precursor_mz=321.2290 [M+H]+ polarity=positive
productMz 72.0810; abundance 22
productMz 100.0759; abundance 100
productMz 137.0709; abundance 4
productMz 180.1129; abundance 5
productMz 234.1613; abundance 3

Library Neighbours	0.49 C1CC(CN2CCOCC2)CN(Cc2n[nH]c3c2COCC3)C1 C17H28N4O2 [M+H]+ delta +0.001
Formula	C17H28N4O2
Smiles	Cc1cc(O)nc(C(C)N2CCCC(CN3CCOCC3)C2)n1
Instrument	Bruker timsTOF Pro 2
Collision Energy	40 eV
Ccs	173.4
